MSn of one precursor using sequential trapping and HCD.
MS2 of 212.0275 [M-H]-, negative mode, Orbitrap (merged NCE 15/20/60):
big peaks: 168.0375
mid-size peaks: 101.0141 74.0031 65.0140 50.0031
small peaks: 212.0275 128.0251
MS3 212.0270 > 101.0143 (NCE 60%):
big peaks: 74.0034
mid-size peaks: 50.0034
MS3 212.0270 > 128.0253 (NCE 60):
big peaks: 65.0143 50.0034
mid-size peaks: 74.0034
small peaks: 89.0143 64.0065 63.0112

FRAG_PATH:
C8H4F2N3O2- -(C2H3F2NO2)-> C6HN2-
C8H4F2N3O2- -(CH2F2O2)-> C7H2N3-
{"formula": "C8H5F2N3O2", "smiles": "C(=O)(O)c1cc2nc(C(F)F)ccn2n1", "name": "5-(DIFLUOROMETHYL)PYRAZOLO[1,5-A]PYRIMIDINE-2-CARBOXYLIC ACID"}
